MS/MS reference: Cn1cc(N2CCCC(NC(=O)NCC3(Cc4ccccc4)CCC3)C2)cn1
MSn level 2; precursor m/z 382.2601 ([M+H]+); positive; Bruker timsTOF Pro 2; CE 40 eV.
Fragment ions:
strong (>30%): 164.1193 [C9H14N3+]
medium (5-30%): 136.0879 [C7H10N3+] 207.1248 [C10H15N4O+]
weak (<5%): 91.0552 [C7H7+] 108.0564 [C5H6N3+]
CCS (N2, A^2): 196.2
